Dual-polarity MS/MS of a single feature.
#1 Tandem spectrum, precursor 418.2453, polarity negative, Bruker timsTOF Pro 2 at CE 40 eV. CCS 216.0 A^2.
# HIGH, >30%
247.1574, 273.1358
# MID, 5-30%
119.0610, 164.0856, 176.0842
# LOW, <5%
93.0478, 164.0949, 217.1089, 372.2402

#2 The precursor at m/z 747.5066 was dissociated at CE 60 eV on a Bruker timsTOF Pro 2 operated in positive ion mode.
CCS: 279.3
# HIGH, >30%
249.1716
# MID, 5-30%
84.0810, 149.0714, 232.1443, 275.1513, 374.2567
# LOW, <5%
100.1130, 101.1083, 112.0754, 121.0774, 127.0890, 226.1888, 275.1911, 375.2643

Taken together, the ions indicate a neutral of 373.2471 from 418.2453 as [M+HCOO]-, 373.2497 from 747.5066 as [2M+H]+.
FORMULA: C20H31N5O2
FRAGMENTS: from the [2M+H]+ precursor, 374.2567 C20H32N5O2+; 275.1513 C14H19N4O2+; 249.1716 C13H21N4O+; 149.0714 C8H9N2O+; 84.0810 C5H10N+
NAME: 3-cyclohexyl-1-[1-(4,5,6,7-tetrahydro-1H-indazole-5-carbonyl)piperidin-4-yl]urea
SMILES: O=C(NC1CCCCC1)NC1CCN(C(=O)C2CCc3[nH]ncc3C2)CC1
